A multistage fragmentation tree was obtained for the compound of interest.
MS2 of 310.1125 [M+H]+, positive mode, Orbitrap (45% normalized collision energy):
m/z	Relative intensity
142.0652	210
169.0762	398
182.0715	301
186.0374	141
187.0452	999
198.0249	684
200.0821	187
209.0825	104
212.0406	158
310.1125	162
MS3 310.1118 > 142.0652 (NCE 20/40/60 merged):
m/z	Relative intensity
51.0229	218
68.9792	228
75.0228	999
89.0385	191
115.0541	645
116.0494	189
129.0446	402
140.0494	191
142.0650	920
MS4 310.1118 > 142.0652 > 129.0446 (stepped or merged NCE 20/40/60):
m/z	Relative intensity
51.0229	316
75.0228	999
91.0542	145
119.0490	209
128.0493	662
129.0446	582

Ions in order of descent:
C16H16N5S+ -(C6H8N4S)-> C10H8N+
FORMULA: C16H15N5S
SMILES: Cc1cc(-c2nn3c(C(C)C)nnc3s2)c2ccccc2n1
